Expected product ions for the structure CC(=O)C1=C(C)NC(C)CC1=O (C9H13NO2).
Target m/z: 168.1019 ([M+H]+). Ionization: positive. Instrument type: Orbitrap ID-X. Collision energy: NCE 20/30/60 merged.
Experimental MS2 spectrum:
    42.0338[8]
    43.0178[8]
    65.0384[5]
    79.0540[6]
    93.0571[5]
    107.0728[5]
    108.0806[7]
    150.0912[100]
    168.1020[51]
